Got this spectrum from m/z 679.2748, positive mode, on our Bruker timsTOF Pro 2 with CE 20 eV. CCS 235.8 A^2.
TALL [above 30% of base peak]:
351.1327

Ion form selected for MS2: [2M+Na]+
Neutral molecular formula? C18H20N2O4
Main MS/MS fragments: 351.1327 C18H20N2NaO4+
